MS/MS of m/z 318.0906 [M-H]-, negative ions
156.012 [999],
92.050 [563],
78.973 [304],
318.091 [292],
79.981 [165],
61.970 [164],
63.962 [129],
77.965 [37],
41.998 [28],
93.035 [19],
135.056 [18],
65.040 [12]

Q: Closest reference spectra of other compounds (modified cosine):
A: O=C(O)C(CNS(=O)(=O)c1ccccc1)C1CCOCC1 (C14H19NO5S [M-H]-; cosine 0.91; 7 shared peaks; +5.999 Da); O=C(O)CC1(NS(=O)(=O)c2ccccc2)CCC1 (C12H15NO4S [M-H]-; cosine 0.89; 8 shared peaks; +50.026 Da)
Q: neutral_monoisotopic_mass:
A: 319.0991
Q: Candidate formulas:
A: C18H13F4N (-1.7 ppm), C13H19F2N3S2 (-3.0 ppm), C15H17N3O3S (-3.7 ppm); 29 CHNOPSFCl formulas within 5 ppm
Q: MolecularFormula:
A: C15H17N3O3S
Q: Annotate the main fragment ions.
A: 156.012 C6H6NO2S-; 92.050 C6H6N-; 78.973 HNO2S-
Q: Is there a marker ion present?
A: 41.998 = cyanate
Q: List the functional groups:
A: amide, sulfonamide, benzene ring, pyridine
Q: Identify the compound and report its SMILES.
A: Cc1ccc(C(=O)NCCNS(=O)(=O)c2ccccc2)cn1
Q: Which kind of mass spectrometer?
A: Orbitrap ID-X, MSn scans merged into one pseudo-MS2
Q: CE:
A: stepped or merged NCE 20/30/40/60
